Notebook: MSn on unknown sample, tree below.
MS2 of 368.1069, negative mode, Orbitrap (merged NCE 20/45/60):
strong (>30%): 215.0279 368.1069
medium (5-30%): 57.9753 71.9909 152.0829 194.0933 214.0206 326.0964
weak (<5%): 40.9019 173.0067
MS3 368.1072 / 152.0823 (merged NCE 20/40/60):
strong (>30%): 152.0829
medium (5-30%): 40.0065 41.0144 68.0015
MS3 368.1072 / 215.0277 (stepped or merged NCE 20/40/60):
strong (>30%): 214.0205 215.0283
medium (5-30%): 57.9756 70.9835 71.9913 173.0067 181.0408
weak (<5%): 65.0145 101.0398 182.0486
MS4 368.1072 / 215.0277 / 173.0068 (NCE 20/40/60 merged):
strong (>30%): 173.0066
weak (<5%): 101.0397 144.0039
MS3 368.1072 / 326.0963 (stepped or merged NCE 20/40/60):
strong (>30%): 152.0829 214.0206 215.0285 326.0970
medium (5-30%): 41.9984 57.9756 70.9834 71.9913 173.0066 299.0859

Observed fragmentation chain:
C19H18N3O3S-, minus C8H11NO2 gives C11H7N2OS-, minus CH2N2 gives C10H5OS-
C19H18N3O3S-, minus C2H2O gives C17H16N3O2S-
{"adduct": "[M-H]-", "formula": "C19H19N3O3S", "smiles": "c1c(-c2csc(NC(=O)C3CCN(C(C)=O)CC3)n2)oc2ccccc12"}
